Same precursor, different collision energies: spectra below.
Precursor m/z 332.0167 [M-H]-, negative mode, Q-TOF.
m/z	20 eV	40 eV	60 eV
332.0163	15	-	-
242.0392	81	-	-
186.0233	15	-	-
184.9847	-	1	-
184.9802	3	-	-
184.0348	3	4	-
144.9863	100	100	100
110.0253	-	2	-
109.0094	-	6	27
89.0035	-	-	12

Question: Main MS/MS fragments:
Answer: 242.0392 C11H10ClFNO2-; 186.0233 C7H8NO3S-; 144.9863 C6H3ClFO-; 109.0094 C6H2FO-; 89.0035 C6HO-
Question: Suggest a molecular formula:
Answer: C13H13ClFNO4S
Question: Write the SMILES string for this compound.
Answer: Fc1ccc(OCC(=O)NC2(C(=O)O)CCSC2)c(Cl)c1
